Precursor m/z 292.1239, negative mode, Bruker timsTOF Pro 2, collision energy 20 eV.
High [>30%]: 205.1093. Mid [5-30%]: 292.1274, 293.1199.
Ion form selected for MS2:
[M-H]-
Deduce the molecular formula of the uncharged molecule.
C13H19N5OS
Any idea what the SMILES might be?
CCc1nsc(NC2CCCOC2c2nccn2C)n1
